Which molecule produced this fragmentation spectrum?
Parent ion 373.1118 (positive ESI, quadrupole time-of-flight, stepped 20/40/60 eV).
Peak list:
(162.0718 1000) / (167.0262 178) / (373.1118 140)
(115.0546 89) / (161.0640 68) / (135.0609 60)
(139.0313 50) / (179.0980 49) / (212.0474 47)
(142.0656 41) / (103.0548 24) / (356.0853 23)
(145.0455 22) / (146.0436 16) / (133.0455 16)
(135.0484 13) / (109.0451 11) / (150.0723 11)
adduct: [M+H]+
neutral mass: 372.1041
precursor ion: C20H19ClFN2O2+
fragments: 167.0262 C9H8ClO+; 162.0718 C10H9FN+; 115.0546 C9H7+
formula: C20H18ClFN2O2
rdbe: 12
groups: amide, benzene ring, indole, aryl fluoride, aryl chloride
smiles: O=C(Cc1cc(Cl)cc2c1OCC2)NCCc1c[nH]c2cc(F)ccc12
